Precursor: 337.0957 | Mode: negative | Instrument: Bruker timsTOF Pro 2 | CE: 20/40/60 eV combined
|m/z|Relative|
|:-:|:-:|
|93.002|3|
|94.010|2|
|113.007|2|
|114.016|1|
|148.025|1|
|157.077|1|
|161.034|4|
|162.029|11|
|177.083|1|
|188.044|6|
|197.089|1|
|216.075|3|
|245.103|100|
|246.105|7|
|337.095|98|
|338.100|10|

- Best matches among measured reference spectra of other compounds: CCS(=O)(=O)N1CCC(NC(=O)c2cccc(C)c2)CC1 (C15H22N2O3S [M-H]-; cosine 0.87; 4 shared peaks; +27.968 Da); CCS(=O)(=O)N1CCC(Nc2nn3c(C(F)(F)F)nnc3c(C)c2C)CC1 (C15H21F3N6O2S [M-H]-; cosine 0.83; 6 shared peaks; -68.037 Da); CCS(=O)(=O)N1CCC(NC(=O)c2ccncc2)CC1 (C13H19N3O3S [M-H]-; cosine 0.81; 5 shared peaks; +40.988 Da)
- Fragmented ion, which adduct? [M-H]-
- Which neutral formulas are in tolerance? C12H17F3N4O2S (+1.6 ppm), C9H18F4N4O3S (-1.8 ppm), C16H22Cl2F2O (+4.1 ppm), C18H15FN4S (+8.4 ppm); 83 CHNOPSFCl formulas within 10 ppm
- Predicted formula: C12H17F3N4O2S
- What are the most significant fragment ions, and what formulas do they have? 245.103 C10H12F3N4-; 188.044 C7H5F3N3-; 162.029 C5H3F3N3-
- SMILES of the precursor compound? O=S(=O)(CC)N1CCC(Nc2ccc(C(F)(F)F)nn2)CC1
